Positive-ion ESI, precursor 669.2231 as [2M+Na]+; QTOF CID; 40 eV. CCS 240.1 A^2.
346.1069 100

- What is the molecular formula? C16H18FNO5
